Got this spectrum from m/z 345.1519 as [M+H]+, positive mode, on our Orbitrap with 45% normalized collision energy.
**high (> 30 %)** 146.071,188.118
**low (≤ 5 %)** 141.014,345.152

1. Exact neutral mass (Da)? 344.1449
2. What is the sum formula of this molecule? C18H18F2N4O
3. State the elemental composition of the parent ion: C18H19F2N4O+
4. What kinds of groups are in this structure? amide; benzene ring; pyridine; imidazole; aryl fluoride
5. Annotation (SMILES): CCCn1c(CCNC(=O)c2cc(F)cc(F)c2)nc2cccnc21
6. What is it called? 3,5-DIFLUORO-N-(2-{3-PROPYL-3H-IMIDAZO[4,5-B]PYRIDIN-2-YL}ETHYL)BENZAMIDE
